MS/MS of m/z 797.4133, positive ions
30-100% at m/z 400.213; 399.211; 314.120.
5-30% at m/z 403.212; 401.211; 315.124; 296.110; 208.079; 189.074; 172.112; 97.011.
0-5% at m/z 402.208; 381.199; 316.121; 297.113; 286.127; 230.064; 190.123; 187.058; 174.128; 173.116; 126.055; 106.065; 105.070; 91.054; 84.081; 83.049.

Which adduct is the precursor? [2M+H]+. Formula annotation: C23H30N2O2S. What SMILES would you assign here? O=C(c1ccc(CN2CCCCC2)s1)N(Cc1ccccc1)CC1(CO)CC1. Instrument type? Bruker timsTOF Pro 2. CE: stepped 20/40/60 eV. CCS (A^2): 284.3.
